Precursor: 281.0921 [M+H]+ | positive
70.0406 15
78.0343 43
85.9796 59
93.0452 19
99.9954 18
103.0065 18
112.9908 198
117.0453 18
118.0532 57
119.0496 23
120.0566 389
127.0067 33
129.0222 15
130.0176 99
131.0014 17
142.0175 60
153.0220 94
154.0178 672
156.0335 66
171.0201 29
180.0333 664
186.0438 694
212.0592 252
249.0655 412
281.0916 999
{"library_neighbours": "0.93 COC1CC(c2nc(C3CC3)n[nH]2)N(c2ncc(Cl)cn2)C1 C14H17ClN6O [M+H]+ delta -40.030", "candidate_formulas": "C13H16ClF3O (+2.3 ppm), C11H13ClN6O (+3.2 ppm), C8H17ClN6OS (-8.9 ppm), C16H12F4 (-9.6 ppm), C12H8N8O (+9.7 ppm); 36 CHNOPSFCl formulas within 10 ppm", "formula": "C11H13ClN6O", "smiles": "c1n[nH]c(C2CC(OC)CN2c2ncc(Cl)cn2)n1", "instrument": "Bruker timsTOF Pro 2", "collision_energy": "stepped 20/40/60 eV"}
